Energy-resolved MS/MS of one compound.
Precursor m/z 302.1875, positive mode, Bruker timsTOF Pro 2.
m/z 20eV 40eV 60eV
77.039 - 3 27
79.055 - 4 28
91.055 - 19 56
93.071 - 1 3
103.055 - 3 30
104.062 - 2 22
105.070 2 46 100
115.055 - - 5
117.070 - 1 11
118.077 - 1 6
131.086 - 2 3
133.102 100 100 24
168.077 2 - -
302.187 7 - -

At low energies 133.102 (C10H13+) dominates the spectrum; 105.070 (C8H9+) does so at high energies.
{"adduct": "[M+H]+", "fragments": "133.102 C10H13+; 117.070 C9H9+; 105.070 C8H9+; 104.062 C8H8+; 103.055 C8H7+; 91.055 C7H7+; 79.055 C6H7+; 77.039 C6H5+", "formula": "C17H23N3O2", "smiles": "CCCc1cccc(CN2CCN3C(=O)C(=O)NCC3C2)c1"}
